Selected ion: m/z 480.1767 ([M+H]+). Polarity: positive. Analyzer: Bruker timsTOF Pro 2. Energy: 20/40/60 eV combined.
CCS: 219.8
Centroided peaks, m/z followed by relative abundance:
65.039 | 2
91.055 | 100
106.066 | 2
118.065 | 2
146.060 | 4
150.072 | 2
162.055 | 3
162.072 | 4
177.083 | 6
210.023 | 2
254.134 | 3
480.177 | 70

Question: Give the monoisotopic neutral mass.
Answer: 479.1679
Question: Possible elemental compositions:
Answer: C21H21F4N7O2 (+0.3 ppm), C21H32F2NO5PS (-2.6 ppm), C26H26FN3O3S (+3.2 ppm), C24H25F4N3OS (+8.3 ppm); 269 CHNOPSFCl formulas within 10 ppm
Question: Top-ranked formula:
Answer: C26H26FN3O3S
Question: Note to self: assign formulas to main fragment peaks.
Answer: 177.083 C10H10FN2+, 162.072 C10H9FN+, 146.060 C9H8NO+, 91.055 C7H7+
Question: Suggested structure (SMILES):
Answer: O=C1CCc2cc(S(=O)(=O)NC3CN(Cc4ccccc4)CC3c3ccc(F)cc3)ccc2N1
